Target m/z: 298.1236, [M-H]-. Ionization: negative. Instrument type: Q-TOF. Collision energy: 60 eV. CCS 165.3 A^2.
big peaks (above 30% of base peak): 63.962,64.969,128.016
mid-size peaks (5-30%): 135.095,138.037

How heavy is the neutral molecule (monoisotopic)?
299.1304
Formula:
C13H21N3O3S
What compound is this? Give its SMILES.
Cc1onc(N)c1S(=O)(=O)NC(C1CCC1)C1CCC1
